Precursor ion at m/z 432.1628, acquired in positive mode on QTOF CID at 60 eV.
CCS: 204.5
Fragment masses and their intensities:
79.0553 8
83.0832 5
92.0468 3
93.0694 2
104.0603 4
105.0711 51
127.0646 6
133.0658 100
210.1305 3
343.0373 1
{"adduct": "[M+Na]+", "neutral_mass": "409.1750", "precursor_ion": "C21H23N5NaO4+", "fragments": "133.0658 C9H9O+; 105.0711 C8H9+; 92.0468 C4H7NNa+", "formula": "C21H23N5O4", "rdbe": "13", "groups": "amide, benzene ring, piperidine, pyrimidine", "smiles": "Cc1cc(C)cc(C(=O)N2CCCC(c3nc(-c4cn(C)c(=O)[nH]c4=O)no3)C2)c1"}
